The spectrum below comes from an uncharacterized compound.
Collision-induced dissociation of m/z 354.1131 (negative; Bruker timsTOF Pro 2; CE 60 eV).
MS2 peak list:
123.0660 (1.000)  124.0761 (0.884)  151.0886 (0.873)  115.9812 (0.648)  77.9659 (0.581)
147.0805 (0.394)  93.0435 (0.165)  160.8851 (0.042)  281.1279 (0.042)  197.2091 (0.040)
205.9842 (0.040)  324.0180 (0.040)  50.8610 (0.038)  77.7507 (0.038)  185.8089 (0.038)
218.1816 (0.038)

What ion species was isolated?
[M-H]-
Formula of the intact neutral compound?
C15H21N3O5S
Substructures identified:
carboxylic acid, sulfonamide, pyrrolidine, pyrazole
Which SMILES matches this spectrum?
CC1C2CN(S(=O)(=O)c3cnn(C4CCOCC4)c3)C1(C(=O)O)C2
